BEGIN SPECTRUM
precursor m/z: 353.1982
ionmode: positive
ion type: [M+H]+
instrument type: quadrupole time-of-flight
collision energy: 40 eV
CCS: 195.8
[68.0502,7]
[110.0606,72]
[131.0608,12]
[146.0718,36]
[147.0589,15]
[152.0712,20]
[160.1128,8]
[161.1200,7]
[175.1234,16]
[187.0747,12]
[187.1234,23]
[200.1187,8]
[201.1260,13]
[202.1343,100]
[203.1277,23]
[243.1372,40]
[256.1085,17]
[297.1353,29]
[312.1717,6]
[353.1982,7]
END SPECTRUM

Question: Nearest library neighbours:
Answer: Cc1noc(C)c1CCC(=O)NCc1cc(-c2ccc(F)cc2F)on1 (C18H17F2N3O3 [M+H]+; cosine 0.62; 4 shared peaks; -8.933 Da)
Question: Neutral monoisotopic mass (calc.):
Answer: 352.1899
Question: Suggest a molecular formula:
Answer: C20H24N4O2
Question: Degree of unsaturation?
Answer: 11
Question: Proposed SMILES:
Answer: Cc1noc(C)c1CCc1nc(-c2ccc(N3CCCCC3)cc2)no1
